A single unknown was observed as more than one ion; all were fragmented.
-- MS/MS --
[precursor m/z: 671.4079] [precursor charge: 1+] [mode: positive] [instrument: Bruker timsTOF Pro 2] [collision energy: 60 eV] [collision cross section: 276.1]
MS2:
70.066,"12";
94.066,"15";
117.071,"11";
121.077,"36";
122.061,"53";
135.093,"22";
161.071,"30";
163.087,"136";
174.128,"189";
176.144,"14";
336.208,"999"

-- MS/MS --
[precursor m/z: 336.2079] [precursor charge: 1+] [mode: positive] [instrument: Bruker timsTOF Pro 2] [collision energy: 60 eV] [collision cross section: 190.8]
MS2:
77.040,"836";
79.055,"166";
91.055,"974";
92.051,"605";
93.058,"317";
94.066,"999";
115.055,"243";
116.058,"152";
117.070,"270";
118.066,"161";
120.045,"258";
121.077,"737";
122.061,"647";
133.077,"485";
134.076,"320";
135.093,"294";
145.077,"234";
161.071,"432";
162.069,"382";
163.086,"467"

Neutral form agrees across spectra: 335.2003 from 671.4079 as [2M+H]+, 335.2006 from 336.2079 as [M+H]+.
Molecular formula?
C21H25N3O
MS2 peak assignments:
from the [2M+H]+ precursor, 336.208 C21H26N3O+; 174.128 C12H16N+; 163.087 C9H11N2O+; 122.061 C7H8NO+; 121.077 C7H9N2+
Name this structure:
4-cyclopropyl-2-methyl-5-(2-methyl-4-phenylpiperidine-1-carbonyl)pyrimidine
2D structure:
Cc1ncc(C(=O)N2CCC(c3ccccc3)CC2C)c(C2CC2)n1
